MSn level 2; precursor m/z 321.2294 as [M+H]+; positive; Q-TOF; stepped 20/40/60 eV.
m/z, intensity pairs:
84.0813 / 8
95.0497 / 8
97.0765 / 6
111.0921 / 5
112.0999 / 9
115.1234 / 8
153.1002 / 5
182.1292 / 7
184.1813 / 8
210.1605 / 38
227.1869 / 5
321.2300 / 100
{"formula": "C17H28N4O2", "smiles": "CCN1CCN(C2CCN(C(=O)NCCc3ccco3)C2)CC1"}
